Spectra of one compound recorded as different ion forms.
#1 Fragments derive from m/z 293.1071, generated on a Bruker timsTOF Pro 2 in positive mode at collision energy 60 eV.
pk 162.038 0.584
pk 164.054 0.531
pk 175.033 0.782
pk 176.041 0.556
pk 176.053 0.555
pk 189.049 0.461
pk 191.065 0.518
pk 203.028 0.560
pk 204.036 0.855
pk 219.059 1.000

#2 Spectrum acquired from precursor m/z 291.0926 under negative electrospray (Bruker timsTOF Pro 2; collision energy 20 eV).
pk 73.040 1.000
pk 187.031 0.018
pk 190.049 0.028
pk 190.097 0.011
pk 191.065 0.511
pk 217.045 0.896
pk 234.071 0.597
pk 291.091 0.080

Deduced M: 292.0998 from 293.1071 as [M+H]+, 292.0999 from 291.0926 as [M-H]-.
FORMULA: C13H16N4O2S
FRAGMENTS: from the [M-H]- precursor, 234.071 C11H12N3OS-, 217.045 C11H9N2OS-, 191.065 C10H11N2S-, 73.040 C2H5N2O-
SMILES: CNC(=O)NC(=O)C(C)Sc1nc(C)cc(C)c1C#N
